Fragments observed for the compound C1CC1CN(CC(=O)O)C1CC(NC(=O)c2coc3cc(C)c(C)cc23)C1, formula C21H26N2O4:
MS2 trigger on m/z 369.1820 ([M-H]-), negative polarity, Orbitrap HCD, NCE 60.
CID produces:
# mass/charge;relative abundance
41.998;83
128.071;100
145.066;90
